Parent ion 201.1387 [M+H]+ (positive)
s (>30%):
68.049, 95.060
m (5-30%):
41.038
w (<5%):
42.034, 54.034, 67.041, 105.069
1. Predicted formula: C13H16N2
2. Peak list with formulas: 95.060 C5H7N2+
3. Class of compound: Xylenes
4. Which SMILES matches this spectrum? Cc1cccc(C(C)c2cnc[nH]2)c1C
5. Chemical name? 4-[(1S)-1-(2,3-dimethylphenyl)ethyl]-1H-imidazole
6. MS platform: Orbitrap ID-X
7. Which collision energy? NCE 60
